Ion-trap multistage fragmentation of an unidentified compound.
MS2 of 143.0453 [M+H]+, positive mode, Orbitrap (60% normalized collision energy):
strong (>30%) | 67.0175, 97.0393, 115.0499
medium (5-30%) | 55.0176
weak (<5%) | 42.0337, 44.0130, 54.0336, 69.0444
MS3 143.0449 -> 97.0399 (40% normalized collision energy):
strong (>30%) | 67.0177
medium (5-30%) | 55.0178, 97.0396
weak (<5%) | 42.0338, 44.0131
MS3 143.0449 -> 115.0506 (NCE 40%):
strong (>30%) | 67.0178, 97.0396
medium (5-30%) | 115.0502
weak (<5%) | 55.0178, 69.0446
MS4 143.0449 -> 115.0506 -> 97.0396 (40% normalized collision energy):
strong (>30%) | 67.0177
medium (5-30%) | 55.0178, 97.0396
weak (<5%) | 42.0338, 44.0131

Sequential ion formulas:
C5H7N2O3+ -(CH2O2)-> C4H5N2O+
C5H7N2O3+ -(CO)-> C4H7N2O2+ -(H2O)-> C4H5N2O+
Molecular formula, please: C5H6N2O3
Write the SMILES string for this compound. O=C(O)CC1=NNC(=O)C1
Give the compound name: 2-(5-oxo-4,5-dihydro-1H-pyrazol-3-yl)acetic acid
